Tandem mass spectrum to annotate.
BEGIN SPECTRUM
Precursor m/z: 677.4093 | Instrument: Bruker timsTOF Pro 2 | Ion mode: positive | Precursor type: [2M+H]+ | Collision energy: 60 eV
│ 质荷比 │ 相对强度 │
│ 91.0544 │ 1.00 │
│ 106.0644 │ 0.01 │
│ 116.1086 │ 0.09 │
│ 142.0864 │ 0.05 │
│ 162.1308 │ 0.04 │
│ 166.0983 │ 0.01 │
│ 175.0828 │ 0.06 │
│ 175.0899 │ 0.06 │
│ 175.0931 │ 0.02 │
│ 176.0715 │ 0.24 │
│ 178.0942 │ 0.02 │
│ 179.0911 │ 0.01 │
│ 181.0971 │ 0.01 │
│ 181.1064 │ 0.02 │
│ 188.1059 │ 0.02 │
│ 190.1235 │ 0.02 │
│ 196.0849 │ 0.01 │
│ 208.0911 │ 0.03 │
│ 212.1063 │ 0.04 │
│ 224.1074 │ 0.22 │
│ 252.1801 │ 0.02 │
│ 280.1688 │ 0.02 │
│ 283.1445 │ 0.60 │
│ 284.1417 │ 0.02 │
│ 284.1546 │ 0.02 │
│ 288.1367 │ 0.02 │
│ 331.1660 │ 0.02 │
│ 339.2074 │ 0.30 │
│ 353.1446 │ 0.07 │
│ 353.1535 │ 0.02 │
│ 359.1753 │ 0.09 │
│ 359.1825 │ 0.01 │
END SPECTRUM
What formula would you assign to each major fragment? 175.0899 C10H11N2O+, 162.1308 C11H16N+, 116.1086 C6H14NO+, 91.0544 C7H7+
Fragment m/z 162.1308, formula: C11H16N+
Which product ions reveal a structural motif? 91.0544 = benzyl/tropylium
Composition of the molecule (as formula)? C21H26N2O2
Name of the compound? N-benzyl-N-(butan-2-yl)-4-(acetamidomethyl)benzamide
Proposed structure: CCC(C)N(Cc1ccccc1)C(=O)c1ccc(CNC(C)=O)cc1
